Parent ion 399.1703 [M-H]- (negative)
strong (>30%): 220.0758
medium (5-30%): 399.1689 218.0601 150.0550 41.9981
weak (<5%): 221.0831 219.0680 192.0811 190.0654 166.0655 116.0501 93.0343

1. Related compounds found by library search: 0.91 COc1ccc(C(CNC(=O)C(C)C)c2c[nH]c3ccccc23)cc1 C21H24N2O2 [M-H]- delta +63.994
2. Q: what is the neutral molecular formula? C25H24N2O3
3. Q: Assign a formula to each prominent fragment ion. 220.0758 C15H10NO-, 218.0601 C15H8NO-, 192.0811 C14H10N-, 190.0654 C14H8N-, 150.0550 C8H8NO2-, 116.0501 C8H6N-, 41.9981 CNO-
4. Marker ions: 41.9981 = cyanate
5. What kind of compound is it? Organoheterocyclic compounds > Indoles and derivatives
6. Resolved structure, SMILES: COc1ccc(C(CNC(=O)c2cccc(OC)c2)c2c[nH]c3ccccc23)cc1
7. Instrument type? Orbitrap ID-X, MSn scans merged into one pseudo-MS2
8. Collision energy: stepped or merged NCE 20/30/40/45/60
